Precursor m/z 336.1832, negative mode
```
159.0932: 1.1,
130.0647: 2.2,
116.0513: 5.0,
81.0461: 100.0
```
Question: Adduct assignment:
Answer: [M-H]-
Question: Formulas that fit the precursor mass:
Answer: C19H23N5O (+0.6 ppm), C16H32FNOS2 (-1.4 ppm), C16H24FN5O2 (-2.7 ppm), C19H28FNOS (+8.6 ppm); 23 CHNOPSFCl formulas within 10 ppm
Question: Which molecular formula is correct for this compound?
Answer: C19H23N5O
Question: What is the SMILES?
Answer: Cc1cnn(C2CN(CC(=O)NCCc3c[nH]c4ccccc34)C2)c1
Question: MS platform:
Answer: Bruker timsTOF Pro 2
Question: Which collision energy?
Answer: 60 eV
Question: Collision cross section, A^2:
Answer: 179.7
